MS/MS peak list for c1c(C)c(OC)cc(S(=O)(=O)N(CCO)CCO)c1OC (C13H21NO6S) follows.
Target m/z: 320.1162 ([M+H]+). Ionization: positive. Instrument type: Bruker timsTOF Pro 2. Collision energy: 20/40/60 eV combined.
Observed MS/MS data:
m/e        Int.       Ion
320.116    13         C13H22NO6S+
215.038    11         C9H11O4S+
167.071    10
152.084    26         C9H12O2+
151.076    19         C9H11O2+
139.076    13         C8H11O2+
123.081    20         C8H11O+
121.066    15         C8H9O+
91.055     56         C7H7+
88.076     100        C4H10NO+
77.039     17         C6H5+
70.066     16         C4H8N+
